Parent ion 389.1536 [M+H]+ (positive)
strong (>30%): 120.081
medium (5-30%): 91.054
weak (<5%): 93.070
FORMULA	C20H24N2O4S
SMILES	Cc1ccc(S(=O)(=O)N(CC(=O)N2CCOCC2)c2ccccc2C)cc1
INSTRUMENT	Bruker timsTOF Pro 2
COLLISION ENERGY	60 eV
CCS	185.5
